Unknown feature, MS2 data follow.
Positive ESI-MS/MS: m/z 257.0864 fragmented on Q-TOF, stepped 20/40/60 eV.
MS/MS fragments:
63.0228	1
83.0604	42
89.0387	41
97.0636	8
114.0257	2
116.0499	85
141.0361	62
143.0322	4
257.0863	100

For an [M+H]+ ion, the uncharged species has mass 257.0864 - 1.0073 = 256.0791 Da.
Of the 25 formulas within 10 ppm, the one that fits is C13H12N4S (+3.3 ppm, RDBE 10).
Observed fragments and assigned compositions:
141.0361 C5H7N3S+, loss of C8H6N
116.0499 C8H6N+, loss of C5H7N3S
89.0387 C7H5+, loss of C6H8N4S
Spectrum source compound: Cc1cc(N)nc(SCc2cccc(C#N)c2)n1, C13H12N4S.
